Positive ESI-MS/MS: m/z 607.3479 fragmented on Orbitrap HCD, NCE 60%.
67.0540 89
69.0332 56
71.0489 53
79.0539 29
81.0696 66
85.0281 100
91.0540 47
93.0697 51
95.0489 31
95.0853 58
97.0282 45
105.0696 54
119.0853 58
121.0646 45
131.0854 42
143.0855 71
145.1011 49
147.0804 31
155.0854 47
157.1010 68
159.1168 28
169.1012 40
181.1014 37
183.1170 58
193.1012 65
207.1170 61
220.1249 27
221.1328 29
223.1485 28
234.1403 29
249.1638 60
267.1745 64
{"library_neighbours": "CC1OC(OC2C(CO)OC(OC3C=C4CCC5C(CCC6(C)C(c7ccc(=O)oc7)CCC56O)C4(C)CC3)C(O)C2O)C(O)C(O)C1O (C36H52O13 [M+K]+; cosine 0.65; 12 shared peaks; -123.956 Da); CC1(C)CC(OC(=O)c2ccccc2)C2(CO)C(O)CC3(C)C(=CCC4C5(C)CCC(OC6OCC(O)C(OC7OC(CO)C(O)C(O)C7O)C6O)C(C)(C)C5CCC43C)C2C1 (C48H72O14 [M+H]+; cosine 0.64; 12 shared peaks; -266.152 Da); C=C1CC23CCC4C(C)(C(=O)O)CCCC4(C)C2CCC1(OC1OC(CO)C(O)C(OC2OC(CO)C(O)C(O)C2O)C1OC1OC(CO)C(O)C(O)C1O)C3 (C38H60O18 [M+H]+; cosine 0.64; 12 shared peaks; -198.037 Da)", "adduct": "[M+H]+", "candidate_formulas": "C33H50O10 (+0.4 ppm), C27H52F2O12 (-3.4 ppm), C24H55N4O9PS (-3.5 ppm), C35H52F2O2S2 (+4.9 ppm); 178 CHNOPSFCl formulas within 5 ppm", "formula": "C33H50O10", "fragments": "157.1010 C12H13+, 143.0855 C11H11+, 85.0281 C4H5O2+, 81.0696 C6H9+, 67.0540 C5H7+", "class": "Lipids and lipid-like molecules > Steroids and steroid derivatives > Steroidal glycosides", "np_class": "Terpenoids > Steroids", "smiles": "C=C(CCC1=C(C)C2C(CC3C4CC=C5CC(O)CC(O)C5(C)C4C(O)CC32C)O1)COC1OC(CO)C(O)C(O)C1O", "name": "(1beta,3beta,9xi,11alpha,14xi)-1,3,11-Trihydroxyfurosta-5,20(22),25-trien-27-yl beta-D-glucopyranoside", "main_family": "Ranunculaceae"}
